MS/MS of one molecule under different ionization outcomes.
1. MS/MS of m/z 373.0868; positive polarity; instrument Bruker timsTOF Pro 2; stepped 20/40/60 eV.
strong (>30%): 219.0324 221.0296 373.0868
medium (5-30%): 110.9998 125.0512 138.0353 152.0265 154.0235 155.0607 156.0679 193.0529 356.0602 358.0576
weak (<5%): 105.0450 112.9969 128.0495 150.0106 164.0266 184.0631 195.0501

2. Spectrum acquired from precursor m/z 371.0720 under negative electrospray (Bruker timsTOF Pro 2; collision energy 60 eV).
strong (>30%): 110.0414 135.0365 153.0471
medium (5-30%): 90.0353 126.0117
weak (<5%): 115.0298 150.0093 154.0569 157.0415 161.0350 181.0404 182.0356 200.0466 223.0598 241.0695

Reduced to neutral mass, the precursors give 372.0795 from 373.0868 as [M+H]+, 372.0793 from 371.0720 as [M-H]-.
- Elemental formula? C18H14ClFN4O2
- Assign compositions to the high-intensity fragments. from the [M+H]+ precursor, 356.0602 C18H12ClFN3O2+, 219.0324 C11H8ClN2O+, 193.0529 C10H10ClN2+, 125.0512 C6H6FN2+, 110.9998 C6H4Cl+
- Inferred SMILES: c1nn(-c2cccc(Cl)c2)c(C)c1C(=O)Nc1ccc(C(N)=O)cc1F
- Name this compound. N-(4-carbamoyl-2-fluorophenyl)-1-(3-chlorophenyl)-5-methyl-1H-pyrazole-4-carboxamide
